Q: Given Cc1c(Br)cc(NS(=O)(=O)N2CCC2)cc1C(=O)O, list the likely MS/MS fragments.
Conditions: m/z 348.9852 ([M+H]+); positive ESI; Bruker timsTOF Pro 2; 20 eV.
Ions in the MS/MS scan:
120.0132|3% (C3H6NO2S+); 162.1139|3%; 181.9600|3% (C7H5BrN+); 182.9449|2% (C7H4BrO+); 205.0996|2%; 206.1044|5%; 209.9559|43% (C8H5BrNO+); 211.9715|81% (C8H7BrNO+); 213.0013|3%; 213.0058|2%; 227.9658|100% (C8H7BrNO2+); 228.9736|41% (C8H8BrNO2+); 273.9179|15% (C8H5BrNO3S+); 285.0231|5%; 320.9562|4% (C9H10BrN2O4S+); 330.9758|19% (C11H12BrN2O3S+); 348.9854|31% (C11H14BrN2O4S+)
